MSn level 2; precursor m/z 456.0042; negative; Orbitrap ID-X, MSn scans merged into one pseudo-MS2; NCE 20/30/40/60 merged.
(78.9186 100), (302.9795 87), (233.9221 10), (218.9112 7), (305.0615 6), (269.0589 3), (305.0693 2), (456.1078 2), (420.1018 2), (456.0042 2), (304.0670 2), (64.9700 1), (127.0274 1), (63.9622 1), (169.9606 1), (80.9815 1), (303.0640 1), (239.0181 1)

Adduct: [M-H]-
Neutral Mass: 457.0129
Formula: C17H20BrN3O3S2
Fragments: 302.9795 C10H12BrN2O2S-; 233.9221 C6H5BrNO2S-; 78.9186 Br-
Smiles: CC(NC(=O)N1CCN(S(=O)(=O)c2cccc(Br)c2)CC1)c1cccs1
